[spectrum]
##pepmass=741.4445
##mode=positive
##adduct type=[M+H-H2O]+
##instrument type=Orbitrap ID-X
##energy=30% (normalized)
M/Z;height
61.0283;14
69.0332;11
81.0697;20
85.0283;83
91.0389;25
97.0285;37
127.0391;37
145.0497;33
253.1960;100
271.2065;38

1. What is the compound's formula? C39H66O14
2. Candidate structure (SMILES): CC(C)CCC1(O)OC2C(O)C3C4CCC5CC(OC6OC(CO)C(O)C(O)C6OC6OC(CO)C(O)C(O)C6O)CCC5(C)C4CCC3(C)C2C1C
3. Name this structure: Anemarrhenasaponin I
4. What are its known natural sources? Anemarrhena asphodeloides
